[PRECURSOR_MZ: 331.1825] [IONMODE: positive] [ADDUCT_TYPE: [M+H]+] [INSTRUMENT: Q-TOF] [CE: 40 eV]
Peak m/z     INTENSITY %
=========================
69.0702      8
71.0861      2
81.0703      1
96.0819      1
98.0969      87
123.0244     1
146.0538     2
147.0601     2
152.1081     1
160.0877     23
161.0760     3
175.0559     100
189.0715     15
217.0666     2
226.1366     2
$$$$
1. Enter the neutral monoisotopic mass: 330.1744
2. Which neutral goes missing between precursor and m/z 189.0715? C7H14N2O
3. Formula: C19H23FN2O2
4. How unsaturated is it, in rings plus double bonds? 9
5. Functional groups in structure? amide, secondary amine, benzene ring, piperidine, furan, aryl fluoride
6. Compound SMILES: CC1(NC(=O)CCc2ccc(-c3ccccc3F)o2)CCNCC1
